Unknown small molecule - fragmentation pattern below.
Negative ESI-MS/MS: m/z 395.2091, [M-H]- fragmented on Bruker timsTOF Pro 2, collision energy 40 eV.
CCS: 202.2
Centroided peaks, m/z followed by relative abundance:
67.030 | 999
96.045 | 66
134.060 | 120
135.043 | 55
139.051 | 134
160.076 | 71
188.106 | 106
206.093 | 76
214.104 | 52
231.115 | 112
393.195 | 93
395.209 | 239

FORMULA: C22H28N4O3
SMILES: Cc1cccc(C(=O)N2CCCC2C(=O)NC2CC(Cn3cccn3)CC2O)c1
